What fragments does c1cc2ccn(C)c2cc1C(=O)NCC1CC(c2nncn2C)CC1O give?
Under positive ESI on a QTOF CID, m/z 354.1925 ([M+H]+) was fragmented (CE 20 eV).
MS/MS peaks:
Masse 158.060 Int. 100
Masse 162.103 Int. 3
Masse 179.129 Int. 8
Masse 180.114 Int. 3
Masse 336.183 Int. 18
Masse 354.193 Int. 80
CCS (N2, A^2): 189.4
